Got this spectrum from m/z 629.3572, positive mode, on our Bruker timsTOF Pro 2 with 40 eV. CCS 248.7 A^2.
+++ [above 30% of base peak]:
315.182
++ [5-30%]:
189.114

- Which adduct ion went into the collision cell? [2M+H]+
- Formula: C17H22N4O2
- Substructures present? amide, benzene ring
- Tentative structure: CCn1cnnc1-c1cccc(NC(=O)CCC2CCCO2)c1
- What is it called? N-[3-(4-ethyl-4H-1,2,4-triazol-3-yl)phenyl]-3-(oxolan-2-yl)propanamide
